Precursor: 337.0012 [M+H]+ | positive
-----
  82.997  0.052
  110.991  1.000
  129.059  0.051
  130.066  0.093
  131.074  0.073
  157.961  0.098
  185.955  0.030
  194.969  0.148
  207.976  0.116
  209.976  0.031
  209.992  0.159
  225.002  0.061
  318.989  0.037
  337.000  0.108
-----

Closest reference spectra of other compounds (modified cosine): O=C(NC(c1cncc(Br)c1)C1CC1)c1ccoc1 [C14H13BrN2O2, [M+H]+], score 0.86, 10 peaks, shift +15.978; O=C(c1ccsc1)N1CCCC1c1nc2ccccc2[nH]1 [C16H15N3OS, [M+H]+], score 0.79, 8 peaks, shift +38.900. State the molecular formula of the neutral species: C14H13BrN2OS. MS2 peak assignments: 209.992 C9H9BrN+, 194.969 C8H6BrN+, 110.991 C5H3OS+. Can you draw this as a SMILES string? O=C(NC(c1cncc(Br)c1)C1CC1)c1ccsc1. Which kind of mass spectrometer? Bruker timsTOF Pro 2. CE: 40 eV. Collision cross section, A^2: 174.4.
